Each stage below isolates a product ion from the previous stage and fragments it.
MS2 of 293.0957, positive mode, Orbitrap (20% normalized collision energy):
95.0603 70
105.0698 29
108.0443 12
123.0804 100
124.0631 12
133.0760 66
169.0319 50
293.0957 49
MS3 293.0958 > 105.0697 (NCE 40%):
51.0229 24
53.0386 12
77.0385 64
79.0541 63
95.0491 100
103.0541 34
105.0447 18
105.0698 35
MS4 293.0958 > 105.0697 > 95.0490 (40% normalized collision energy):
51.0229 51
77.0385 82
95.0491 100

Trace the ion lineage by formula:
C14H17N2O3S+ -(C6H8N2O3S)-> C8H9+
ADDUCT: [M+H]+
FORMULA: C14H16N2O3S
SMILES: Cc1ccc(S(=O)(=O)Nc2nocc2C2CC2)cc1C
